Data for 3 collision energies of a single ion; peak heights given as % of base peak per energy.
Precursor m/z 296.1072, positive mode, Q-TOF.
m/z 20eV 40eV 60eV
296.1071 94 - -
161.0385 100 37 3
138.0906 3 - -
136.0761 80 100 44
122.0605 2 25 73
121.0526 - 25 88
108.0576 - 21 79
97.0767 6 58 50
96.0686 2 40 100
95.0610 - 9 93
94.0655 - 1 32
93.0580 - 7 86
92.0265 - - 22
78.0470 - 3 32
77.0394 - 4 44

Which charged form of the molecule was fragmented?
[M+H]+
Fragment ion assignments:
136.0761 C8H10NO+; 122.0605 C7H8NO+; 121.0526 C7H7NO+; 97.0767 C5H9N2+; 96.0686 C5H8N2+; 95.0610 C5H7N2+; 94.0655 C6H8N+; 93.0580 C6H7N+
So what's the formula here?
C13H17N3O3S
Putative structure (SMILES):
COc1ccc(N(C)S(=O)(=O)c2c(C)n[nH]c2C)cc1
